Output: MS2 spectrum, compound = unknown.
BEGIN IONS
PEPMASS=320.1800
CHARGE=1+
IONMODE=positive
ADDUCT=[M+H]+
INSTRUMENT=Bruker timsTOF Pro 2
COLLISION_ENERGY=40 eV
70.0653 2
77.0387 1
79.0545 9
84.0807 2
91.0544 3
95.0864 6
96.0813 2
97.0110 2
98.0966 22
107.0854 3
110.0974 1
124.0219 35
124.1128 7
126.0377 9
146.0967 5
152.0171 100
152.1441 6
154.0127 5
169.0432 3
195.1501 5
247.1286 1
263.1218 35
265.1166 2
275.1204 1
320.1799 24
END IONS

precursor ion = C17H26N3OS+
fragments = 263.1218 C14H19N2OS+, 152.0171 C7H6NOS+, 124.0219 C6H6NS+, 98.0966 C6H12N+, 79.0545 C6H7+
formula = C17H25N3OS
groups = amide; tertiary amine; pyrrolidine; thiazole
smiles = CCN1CCCC1C1CCCN1C(=O)c1cnc(C2CC2)s1
name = 1-(2-cyclopropyl-1,3-thiazole-5-carbonyl)-1'-ethyl-2,2'-bipyrrolidine
